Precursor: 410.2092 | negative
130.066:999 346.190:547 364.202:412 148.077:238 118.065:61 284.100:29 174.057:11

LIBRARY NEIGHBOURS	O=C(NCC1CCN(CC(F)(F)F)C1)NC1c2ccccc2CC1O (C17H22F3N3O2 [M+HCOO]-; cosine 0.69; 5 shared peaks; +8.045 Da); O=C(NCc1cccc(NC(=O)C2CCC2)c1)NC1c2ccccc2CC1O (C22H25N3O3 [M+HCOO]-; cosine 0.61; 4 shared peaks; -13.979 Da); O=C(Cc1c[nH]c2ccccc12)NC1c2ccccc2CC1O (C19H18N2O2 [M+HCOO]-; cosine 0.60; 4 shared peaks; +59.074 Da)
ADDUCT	[M+HCOO]-
FORMULA	C22H27N3O2
FRAGMENTS	364.202 C22H26N3O2-, 346.190 C22H24N3O-, 148.077 C9H10NO-, 130.066 C9H8N-, 118.065 C8H8N-
NEUTRAL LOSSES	CH2O2 (formic acid from the adduct) to 364.202
SMILES	c1ccc2c(c1)CC(O)C2NC(=O)NC(C)c1cccc(N2CCCC2)c1
INSTRUMENT	Bruker timsTOF Pro 2
COLLISION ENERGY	stepped 20/40/60 eV
CCS	216.5
